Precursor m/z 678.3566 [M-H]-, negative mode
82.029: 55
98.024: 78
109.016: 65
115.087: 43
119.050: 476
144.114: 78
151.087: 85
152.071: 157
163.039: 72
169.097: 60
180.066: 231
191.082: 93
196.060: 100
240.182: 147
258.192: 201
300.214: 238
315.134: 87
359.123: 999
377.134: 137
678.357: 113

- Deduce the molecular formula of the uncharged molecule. C30H49N9O9
- Give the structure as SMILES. CC(C)C(NC(=O)C(CC(=O)O)NC(=O)C(CCCCN)NC(=O)C(N)CCCN=C(N)N)C(=O)NC(Cc1ccc(O)cc1)C(=O)O
- Common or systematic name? Thymopentin
- Instrument: Orbitrap ID-X
- Energy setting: NCE 20/30/60 merged
